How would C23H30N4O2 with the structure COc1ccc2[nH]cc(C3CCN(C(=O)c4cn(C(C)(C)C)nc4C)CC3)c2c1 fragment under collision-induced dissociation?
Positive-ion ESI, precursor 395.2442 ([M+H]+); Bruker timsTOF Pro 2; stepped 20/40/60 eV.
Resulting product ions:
{84.0813 | 3 <C5H10N+>; 109.0404 | 100 <C5H5N2O+>; 165.1031 | 46 <C9H13N2O+>; 231.1497 | 6 <C14H19N2O+>; 339.1824 | 5 <C19H23N4O2+>; 395.2448 | 20 <C23H31N4O2+>}
